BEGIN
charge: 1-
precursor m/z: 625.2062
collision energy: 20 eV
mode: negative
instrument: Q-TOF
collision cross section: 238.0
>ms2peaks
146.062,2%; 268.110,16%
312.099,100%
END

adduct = [2M-H]-
neutral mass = 313.1063
formula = C16H15N3O4
fragments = 312.099 C16H14N3O4-; 268.110 C15H14N3O2-
rdbe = 11
smiles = O=C(O)c1cccc(C(=O)NC(Cc2ccccc2)C(N)=O)n1
